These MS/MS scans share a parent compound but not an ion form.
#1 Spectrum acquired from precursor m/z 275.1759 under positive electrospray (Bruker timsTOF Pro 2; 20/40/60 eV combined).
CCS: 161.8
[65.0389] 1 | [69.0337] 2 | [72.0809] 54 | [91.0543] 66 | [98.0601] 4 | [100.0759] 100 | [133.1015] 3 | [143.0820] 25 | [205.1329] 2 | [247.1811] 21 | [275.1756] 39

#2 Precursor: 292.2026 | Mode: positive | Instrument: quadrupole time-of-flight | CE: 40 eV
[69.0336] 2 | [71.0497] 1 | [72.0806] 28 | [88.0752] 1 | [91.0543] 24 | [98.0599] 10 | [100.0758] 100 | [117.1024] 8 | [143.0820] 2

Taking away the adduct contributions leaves 291.1952 from 275.1759 as [M+H-NH3]+, 291.1953 from 292.2026 as [M+H]+.
1. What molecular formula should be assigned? C16H25N3O2
2. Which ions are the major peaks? from the [M+H-NH3]+ precursor, 247.1811 C15H23N2O+, 143.0820 C6H11N2O2+, 100.0759 C5H10NO+, 91.0543 C7H7+, 72.0809 C4H10N+
3. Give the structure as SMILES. CC(CCc1ccccc1)NC(=O)NCC(C)(C)C(N)=O
